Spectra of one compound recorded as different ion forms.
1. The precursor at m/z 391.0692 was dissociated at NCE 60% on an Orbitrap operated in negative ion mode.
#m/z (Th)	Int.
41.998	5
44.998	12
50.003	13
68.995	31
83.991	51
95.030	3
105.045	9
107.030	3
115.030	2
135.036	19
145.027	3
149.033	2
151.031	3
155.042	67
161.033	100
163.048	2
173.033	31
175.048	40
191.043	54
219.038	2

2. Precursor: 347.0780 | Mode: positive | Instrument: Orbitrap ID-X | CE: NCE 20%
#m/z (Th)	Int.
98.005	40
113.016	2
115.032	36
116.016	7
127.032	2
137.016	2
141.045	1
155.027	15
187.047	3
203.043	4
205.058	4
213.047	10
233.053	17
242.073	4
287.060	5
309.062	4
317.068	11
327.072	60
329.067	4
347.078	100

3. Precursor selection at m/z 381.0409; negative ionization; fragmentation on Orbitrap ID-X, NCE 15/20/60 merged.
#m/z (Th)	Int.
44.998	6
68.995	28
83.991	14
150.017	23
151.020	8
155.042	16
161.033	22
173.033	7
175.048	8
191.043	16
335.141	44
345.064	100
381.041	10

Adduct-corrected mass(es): 346.0710 from 391.0692 as [M+HCOO]-; 346.0707 from 347.0780 as [M+H]+; 346.0715 from 381.0409 as [M+Cl]-.
Question: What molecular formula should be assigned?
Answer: C13H13F3N4O2S
Question: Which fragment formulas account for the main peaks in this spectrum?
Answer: from the [M+HCOO]- precursor, 175.048 C7H6F3N2-, 161.033 C6H4F3N2-, 155.042 C7H5F2N2-, 83.991 C3H2NS-, 68.995 CF3-
Question: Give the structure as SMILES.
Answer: O=C(Cn1nc(C(F)(F)F)c2c1CCOC2)NCc1nccs1
